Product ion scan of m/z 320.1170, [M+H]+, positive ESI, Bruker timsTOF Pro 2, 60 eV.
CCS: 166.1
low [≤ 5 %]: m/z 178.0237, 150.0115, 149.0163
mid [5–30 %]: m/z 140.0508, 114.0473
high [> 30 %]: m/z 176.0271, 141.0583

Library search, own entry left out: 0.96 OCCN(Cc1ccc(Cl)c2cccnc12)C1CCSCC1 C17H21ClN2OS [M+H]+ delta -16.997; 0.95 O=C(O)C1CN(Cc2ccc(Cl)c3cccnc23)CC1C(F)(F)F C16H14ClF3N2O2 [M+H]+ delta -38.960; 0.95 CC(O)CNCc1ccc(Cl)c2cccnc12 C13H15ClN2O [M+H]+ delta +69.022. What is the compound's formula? C16H18ClN3O2. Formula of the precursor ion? C16H19ClN3O2+. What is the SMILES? COC1CC(C(N)=O)N(Cc2ccc(Cl)c3cccnc23)C1. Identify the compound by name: (2S,4S)-1-[(5-chloroquinolin-8-yl)methyl]-4-methoxypyrrolidine-2-carboxamide.
